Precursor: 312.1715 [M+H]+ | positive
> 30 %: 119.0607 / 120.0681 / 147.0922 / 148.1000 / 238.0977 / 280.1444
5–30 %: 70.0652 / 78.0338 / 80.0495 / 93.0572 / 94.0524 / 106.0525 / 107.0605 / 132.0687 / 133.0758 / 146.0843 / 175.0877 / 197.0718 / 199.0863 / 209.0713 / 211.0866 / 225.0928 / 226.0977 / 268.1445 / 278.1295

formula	C18H21N3O2
fragments	238.0977 C14H12N3O+, 148.1000 C9H12N2+, 147.0922 C9H11N2+, 120.0681 C7H8N2+, 119.0607 C7H7N2+
groups	amide; methoxy; benzene ring; pyridine; pyrrolidine
smiles	COc1cccc(C)c1NC(=O)c1ccc(N2CCCC2)nc1
instrument	Bruker timsTOF Pro 2
collision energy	60 eV
ccs	178.8
